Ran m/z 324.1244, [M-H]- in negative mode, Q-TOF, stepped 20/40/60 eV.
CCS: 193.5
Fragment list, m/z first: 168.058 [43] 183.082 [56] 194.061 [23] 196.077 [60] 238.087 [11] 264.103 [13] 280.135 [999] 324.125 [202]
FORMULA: C19H19NO4
NAME: 1-[({3'-methoxy-[1,1'-biphenyl]-4-yl}methyl)carbamoyl]cyclopropane-1-carboxylic acid
SMILES: c1(-c2cccc(OC)c2)ccc(CNC(=O)C2(C(=O)O)CC2)cc1
